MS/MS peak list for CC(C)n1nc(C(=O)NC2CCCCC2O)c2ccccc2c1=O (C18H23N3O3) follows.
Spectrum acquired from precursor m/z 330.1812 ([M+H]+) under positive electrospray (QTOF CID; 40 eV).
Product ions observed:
TALL (30-100%)	130.0294 [C8H4NO+], 145.0399 [C8H5N2O+], 173.0348 [C9H5N2O2+], 215.0822 [C12H11N2O2+]
MEDIUM (5-30%)	81.0703 [C6H9+], 90.0342, 117.0448 [C7H5N2+], 172.0507 [C9H6N3O+], 190.0616 [C9H8N3O2+]
SHORT (0-5%)	98.0969 [C6H12N+], 102.0343, 187.0866 [C11H11N2O+]
